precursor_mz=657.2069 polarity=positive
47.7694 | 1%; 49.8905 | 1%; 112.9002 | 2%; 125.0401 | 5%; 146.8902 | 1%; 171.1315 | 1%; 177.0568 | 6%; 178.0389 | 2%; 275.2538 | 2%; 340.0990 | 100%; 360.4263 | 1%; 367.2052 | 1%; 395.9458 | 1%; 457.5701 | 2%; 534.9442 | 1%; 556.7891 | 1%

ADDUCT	[2M+Na]+
FORMULA	C17H19NO3S
FRAGMENTS	340.0990 C17H19NNaO3S+
SMILES	CC(Cc1ccsc1)NC(=O)c1ccc2c(c1)OCCCO2
NAME	N-[1-(thiophen-3-yl)propan-2-yl]-3,4-dihydro-2H-1,5-benzodioxepine-7-carboxamide
INSTRUMENT	Bruker timsTOF Pro 2
COLLISION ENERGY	60 eV
CCS	251.2
